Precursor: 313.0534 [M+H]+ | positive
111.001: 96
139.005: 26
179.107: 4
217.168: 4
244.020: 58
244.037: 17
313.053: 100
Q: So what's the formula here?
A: C12H13ClN4O2S
Q: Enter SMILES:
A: O=S(=O)(c1cccc(Cl)c1)N1CCCC1c1nc[nH]n1
Q: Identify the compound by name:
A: 3-[(2R)-1-(3-chlorobenzenesulfonyl)pyrrolidin-2-yl]-1H-1,2,4-triazole
Q: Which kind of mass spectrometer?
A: Bruker timsTOF Pro 2
Q: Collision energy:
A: stepped 20/40/60 eV
Q: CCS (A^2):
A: 164.0
